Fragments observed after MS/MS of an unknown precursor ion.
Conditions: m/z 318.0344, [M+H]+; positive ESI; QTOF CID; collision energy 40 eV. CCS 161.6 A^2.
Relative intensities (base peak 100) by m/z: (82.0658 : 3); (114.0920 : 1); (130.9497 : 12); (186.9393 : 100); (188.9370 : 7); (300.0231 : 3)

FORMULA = C12H16BrNO4
GROUPS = amide; alcohol; methoxy; pyrrolidine; furan; aryl bromide
SMILES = COC1CC(CO)N(C(=O)c2oc(Br)cc2C)C1
